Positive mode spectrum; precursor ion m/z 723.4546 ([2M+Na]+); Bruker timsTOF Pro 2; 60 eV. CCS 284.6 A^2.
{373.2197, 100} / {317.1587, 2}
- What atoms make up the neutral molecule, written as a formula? C18H30N4O3
- IHD? 6
- SMILES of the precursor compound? CCC(=O)NCC1CC(=O)N(C(C)(C)C)C1c1cnn(CCOC)c1
